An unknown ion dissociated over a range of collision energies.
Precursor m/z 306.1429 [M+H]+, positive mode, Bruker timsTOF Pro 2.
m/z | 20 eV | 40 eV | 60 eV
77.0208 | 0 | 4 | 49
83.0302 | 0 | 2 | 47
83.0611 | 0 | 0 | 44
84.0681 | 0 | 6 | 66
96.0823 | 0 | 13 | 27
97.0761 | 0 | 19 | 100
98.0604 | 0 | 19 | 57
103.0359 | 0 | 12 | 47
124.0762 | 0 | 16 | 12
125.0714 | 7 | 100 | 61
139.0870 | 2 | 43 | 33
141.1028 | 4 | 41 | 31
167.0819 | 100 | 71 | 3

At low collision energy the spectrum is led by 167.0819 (C8H11N2O2+); at high energy, 97.0761 (C5H9N2+) takes over.
Fragmentation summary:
167.0819 C8H11N2O2+; 141.1028 C7H13N2O+; 139.0870 C7H11N2O+; 125.0714 C6H9N2O+; 124.0762 C7H10NO+; 103.0359 C5H5F2+; 98.0604 C5H8NO+; 97.0761 C5H9N2+
Give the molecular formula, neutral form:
C13H18F3N3O2
Report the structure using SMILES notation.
O=C(NC(C1CC1)C(F)(F)F)N1CCN2C(=O)CCC2C1
